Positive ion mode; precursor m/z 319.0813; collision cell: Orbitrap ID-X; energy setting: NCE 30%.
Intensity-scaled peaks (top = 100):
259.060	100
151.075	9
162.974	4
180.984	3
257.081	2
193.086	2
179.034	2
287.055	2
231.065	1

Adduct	[M+H]+
Fragments	259.060 C14H11O5+
Formula	C16H14O7
Np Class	Polyketides; Xanthones; Methyl xanthones
Groups	ester, phenol, alcohol, methoxy, benzene ring
Smiles	COC(=O)C1c2c(oc3cc(CO)cc(O)c3c2=O)C=CC1O
Name	AGI-B4
